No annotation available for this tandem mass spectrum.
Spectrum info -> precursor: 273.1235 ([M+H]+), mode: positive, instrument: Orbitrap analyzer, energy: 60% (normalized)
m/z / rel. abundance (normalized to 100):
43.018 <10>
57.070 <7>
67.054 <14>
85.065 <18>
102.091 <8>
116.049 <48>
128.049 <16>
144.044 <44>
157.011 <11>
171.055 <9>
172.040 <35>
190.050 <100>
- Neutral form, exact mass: 272.1161
- Assign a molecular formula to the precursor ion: C15H17N2O3+
- Which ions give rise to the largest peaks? 172.040 C10H6NO2+, 144.044 C9H6NO+, 116.049 C8H6N+
- Give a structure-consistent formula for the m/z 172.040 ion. C10H6NO2+
- Which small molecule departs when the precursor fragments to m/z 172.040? C5H11NO
- Motif-indicating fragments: 57.070 = butyl cation
- What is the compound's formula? C15H16N2O3
- What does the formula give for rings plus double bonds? 9
- Which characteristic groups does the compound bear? amide, benzene ring, pyridine
- Annotation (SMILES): O=C(NCC1CCCO1)c1c[nH]c2ccccc2c1=O
